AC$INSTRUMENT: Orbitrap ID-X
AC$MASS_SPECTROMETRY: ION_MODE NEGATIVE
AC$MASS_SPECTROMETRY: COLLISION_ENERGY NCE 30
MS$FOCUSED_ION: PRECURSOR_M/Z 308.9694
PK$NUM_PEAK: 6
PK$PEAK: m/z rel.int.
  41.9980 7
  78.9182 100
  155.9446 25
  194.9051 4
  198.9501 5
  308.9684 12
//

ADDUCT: [M-H]-
FORMULA: C12H11BrN2OS
SMILES: O=C(NCCc1cccs1)c1cncc(Br)c1
